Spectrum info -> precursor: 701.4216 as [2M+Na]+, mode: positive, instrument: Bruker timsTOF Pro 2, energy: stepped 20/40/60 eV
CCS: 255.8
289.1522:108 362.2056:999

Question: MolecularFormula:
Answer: C17H29N3O4
Question: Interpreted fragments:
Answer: 362.2056 C17H29N3NaO4+; 289.1522 C14H22N2NaO3+
Question: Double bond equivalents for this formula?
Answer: 5
Question: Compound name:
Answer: 2-[1-(1-acetamidocyclohexanecarbonyl)-3-hydroxypiperidin-3-yl]-N-methylacetamide
Question: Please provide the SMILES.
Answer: O=C(C)NC1(C(=O)N2CCCC(O)(CC(=O)NC)C2)CCCCC1
